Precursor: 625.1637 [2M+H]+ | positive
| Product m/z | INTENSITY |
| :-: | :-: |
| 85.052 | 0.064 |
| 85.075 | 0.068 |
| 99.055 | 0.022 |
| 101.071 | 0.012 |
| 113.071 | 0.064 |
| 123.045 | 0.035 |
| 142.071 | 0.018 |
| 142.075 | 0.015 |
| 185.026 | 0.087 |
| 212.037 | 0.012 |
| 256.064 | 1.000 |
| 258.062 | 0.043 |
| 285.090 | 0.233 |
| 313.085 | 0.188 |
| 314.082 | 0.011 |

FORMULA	C13H16N2O5S
PRECURSOR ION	C26H33N4O10S2+
FRAGMENTS	313.085 C13H17N2O5S+, 285.090 C12H17N2O4S+, 256.064 C11H14NO4S+
GROUPS	amide, lactam, sulfone, benzene ring, piperazine
SMILES	CS(=O)(=O)c1cccc(OCC(=O)N2CCNC(=O)C2)c1
INSTRUMENT	Bruker timsTOF Pro 2
COLLISION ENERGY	60 eV
CCS	223.3
